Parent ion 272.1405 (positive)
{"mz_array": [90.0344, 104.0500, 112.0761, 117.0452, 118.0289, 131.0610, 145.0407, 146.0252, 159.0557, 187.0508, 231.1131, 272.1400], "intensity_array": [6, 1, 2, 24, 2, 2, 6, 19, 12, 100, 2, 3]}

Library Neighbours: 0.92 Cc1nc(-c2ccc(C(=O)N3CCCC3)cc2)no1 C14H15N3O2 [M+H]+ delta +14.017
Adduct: [M+H]+
Formula: C15H17N3O2
Neutral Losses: C5H11N (piperidine) to 187.0508
Groups: amide; benzene ring; piperidine
Smiles: C1CCCCN1C(=O)c1ccc(-c2noc(C)n2)cc1
Instrument: Bruker timsTOF Pro 2
Collision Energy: 40 eV
